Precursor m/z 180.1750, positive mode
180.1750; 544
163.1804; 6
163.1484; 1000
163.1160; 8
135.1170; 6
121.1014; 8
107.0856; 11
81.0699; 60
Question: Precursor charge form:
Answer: [M+H]+
Question: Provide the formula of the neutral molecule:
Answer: C12H21N
Question: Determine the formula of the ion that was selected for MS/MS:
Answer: C12H22N+
Question: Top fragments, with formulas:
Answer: 163.1484 C12H19+, 81.0699 C6H9+
Question: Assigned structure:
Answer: CC(N)C12CC3CC(CC(C3)C1)C2
Question: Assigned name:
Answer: rimantadine
Question: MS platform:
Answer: Orbitrap ID-X
Question: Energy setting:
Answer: NCE 20%
